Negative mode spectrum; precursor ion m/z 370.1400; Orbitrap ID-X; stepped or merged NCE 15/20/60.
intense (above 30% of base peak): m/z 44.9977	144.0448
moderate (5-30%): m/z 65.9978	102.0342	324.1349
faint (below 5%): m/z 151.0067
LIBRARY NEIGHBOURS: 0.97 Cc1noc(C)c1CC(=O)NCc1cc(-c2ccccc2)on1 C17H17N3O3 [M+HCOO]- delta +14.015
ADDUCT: [M+HCOO]-
NEUTRAL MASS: 325.1426
FORMULA: C18H19N3O3
FRAGMENTS: 324.1349 C18H18N3O3-; 144.0448 C9H6NO-; 102.0342 C7H4N-; 65.9978 C3NO-
SMILES: Cn1cccc1C(O)CCNC(=O)c1cc(-c2ccccc2)on1
